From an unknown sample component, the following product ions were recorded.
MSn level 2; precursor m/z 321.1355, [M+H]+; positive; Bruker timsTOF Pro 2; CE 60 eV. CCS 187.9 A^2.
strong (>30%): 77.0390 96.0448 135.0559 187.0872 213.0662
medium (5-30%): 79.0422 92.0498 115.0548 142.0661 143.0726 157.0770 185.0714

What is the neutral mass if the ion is [M+H]+? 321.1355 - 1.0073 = 320.1282 Da.
The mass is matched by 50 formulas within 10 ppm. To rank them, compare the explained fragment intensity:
C15H17FN4O3 -0.8 ppm, 100%
C16H21N2O3P -2.4 ppm, 100%
C18H16N4O2 +2.8 ppm, 100%
Tie-break: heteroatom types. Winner C18H16N4O2 (+2.8 ppm, RDBE 13); runner-up C15H17FN4O3 needs more element kinds.
Reading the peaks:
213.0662 C12H9N2O2+, loss of C6H8N2
187.0872 C11H11N2O+, loss of C7H6N2O
185.0714 C11H9N2O+, loss of C7H8N2O
143.0726 C10H9N+, loss of C8H8N3O2
142.0661 C10H8N+, loss of C8H9N3O2
135.0559 C7H7N2O+, loss of C11H10N2O
96.0448 C5H6NO+, loss of C13H11N3O
92.0498 C6H6N+, loss of C12H11N3O2
77.0390 C6H5+, loss of C12H12N4O2; phenyl
With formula C18H16N4O2, the structure that explains the spectrum is c1(C2CC2)cc(C(=O)Nc2cccc(Oc3ccncc3)c2)n[nH]1.
